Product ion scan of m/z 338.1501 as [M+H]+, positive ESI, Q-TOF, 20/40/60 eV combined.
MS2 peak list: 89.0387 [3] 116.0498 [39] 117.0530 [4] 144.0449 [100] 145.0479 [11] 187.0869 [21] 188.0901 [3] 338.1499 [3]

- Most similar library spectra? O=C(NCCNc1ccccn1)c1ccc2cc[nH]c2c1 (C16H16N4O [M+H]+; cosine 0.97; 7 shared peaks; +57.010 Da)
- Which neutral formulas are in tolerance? C11H21ClFN7O2 (-0.3 ppm), C19H19N3O3 (+0.5 ppm), C13H24ClF4NO2 (-1.0 ppm), C13H21F2N3O5 (-6.2 ppm), C14H25F2N3S2 (-8.8 ppm); 51 CHNOPSFCl formulas within 10 ppm
- Which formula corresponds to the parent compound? C19H19N3O3
- What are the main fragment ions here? 187.0869 C11H11N2O+; 144.0449 C9H6NO+; 116.0498 C8H6N+; 89.0387 C7H5+
- Total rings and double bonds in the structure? 12
- Structure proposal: CC(=O)Nc1cccc(OCCNC(=O)c2ccc3cc[nH]c3c2)c1
- Putative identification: N-[2-(3-acetamidophenoxy)ethyl]-1H-indole-6-carboxamide
